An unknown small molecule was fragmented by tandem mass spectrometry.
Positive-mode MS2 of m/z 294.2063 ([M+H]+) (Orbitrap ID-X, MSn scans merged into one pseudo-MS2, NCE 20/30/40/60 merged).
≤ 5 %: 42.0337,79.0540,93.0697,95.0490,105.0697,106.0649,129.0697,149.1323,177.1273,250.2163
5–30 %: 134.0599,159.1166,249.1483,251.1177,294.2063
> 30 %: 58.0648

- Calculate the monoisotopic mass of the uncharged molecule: 293.1991
- Precursor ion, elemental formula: C17H28NO3+
- Looking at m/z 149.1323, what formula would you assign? C11H17+
- Formula: C17H27NO3
- Proposed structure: CC1=CCCC2(C)OC2C2OC(=O)C(CN(C)C)C2CC1
- Give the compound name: DMAPT
